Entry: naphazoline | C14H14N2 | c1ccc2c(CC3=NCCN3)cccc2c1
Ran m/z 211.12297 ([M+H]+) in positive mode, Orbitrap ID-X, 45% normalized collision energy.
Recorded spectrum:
mz,intensity
44.04927,999
141.06958,967
168.08072,25
211.12293,542
